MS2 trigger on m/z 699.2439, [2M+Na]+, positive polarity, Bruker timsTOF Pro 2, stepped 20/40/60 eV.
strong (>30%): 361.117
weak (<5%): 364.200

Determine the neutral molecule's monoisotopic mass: 338.1267
Provide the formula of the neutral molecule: C19H18N2O4
Main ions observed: 361.117 C19H18N2NaO4+
